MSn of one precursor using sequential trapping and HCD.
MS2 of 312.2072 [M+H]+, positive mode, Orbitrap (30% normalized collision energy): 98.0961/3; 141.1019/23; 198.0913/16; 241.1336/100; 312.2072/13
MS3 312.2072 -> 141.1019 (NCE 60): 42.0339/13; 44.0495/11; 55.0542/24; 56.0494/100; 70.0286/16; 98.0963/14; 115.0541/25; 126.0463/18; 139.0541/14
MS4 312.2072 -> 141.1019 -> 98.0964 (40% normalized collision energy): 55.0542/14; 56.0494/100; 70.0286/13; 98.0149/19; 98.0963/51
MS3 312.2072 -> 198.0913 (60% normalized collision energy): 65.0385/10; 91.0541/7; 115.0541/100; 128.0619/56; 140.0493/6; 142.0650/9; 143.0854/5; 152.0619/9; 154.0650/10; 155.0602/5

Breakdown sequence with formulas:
C19H26N3O+ -(C12H13N)-> C7H13N2O+ -(CHNO)-> C6H12N+
C19H26N3O+ -(C6H14N2)-> C13H12NO+
{"formula": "C19H25N3O", "name": "1-ETHYL-4-PHENYL-N-[2-(PYRROLIDIN-1-YL)ETHYL]-1H-PYRROLE-2-CARBOXAMIDE", "smiles": "C(=O)(NCCN1CCCC1)c1cc(-c2ccccc2)cn1CC"}
